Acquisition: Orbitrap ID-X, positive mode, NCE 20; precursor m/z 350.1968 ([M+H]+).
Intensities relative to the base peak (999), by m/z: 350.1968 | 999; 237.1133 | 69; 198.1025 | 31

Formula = C20H23N5O
Smiles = n1c(-c2ccc(C)cc2)c(NCCC(=O)NCC2CC2)n2ccncc12
Name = N-(CYCLOPROPYLMETHYL)-3-{[2-(4-METHYLPHENYL)IMIDAZO[1,2-A]PYRAZIN-3-YL]AMINO}PROPANAMIDE
